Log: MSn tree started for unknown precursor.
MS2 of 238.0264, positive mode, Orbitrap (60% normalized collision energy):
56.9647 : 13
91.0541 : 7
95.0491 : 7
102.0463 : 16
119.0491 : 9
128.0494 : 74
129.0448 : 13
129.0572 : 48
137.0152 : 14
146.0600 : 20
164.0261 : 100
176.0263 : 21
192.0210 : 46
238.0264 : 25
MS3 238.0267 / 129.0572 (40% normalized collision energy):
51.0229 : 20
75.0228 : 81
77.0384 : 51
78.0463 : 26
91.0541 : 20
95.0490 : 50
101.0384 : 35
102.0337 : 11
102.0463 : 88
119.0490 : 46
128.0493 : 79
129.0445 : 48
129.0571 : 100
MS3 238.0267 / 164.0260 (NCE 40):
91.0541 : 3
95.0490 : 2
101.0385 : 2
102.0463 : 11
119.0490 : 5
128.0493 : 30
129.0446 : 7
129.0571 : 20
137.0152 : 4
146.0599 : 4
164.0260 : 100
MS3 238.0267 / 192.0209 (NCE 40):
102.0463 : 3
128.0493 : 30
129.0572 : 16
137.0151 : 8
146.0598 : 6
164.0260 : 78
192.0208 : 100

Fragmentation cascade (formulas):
C11H9ClNO3+, minus C2H2ClO3 gives C9H7N+
C11H9ClNO3+, minus C2H2O3 gives C9H7ClN+
C11H9ClNO3+, minus CH2O2 gives C10H7ClNO+
Identify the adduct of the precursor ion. [M+H]+. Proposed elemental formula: C11H8ClNO3. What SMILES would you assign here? Cn1cc(C(=O)O)c(=O)c2cc(Cl)ccc21. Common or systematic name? 6-chloro-1-methyl-4-oxo-1,4-dihydroquinoline-3-carboxylic acid.
